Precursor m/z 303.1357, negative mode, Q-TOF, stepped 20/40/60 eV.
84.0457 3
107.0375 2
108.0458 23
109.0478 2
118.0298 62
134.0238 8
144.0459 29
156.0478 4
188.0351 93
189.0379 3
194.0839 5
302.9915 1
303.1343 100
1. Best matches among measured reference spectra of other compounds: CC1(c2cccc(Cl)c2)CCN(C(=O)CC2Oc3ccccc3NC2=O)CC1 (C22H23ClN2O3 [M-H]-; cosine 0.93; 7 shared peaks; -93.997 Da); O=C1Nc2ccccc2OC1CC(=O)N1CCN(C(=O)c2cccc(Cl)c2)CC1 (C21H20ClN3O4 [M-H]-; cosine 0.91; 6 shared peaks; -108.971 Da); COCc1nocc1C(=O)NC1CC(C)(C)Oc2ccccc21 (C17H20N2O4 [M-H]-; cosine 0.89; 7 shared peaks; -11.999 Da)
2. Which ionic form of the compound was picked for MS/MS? [M-H]-
3. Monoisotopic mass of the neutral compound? 304.1423
4. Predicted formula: C16H20N2O4
5. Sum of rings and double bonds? 8
6. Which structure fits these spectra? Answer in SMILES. CC1(C)CN(C(=O)CC2Oc3ccccc3NC2=O)CC1O
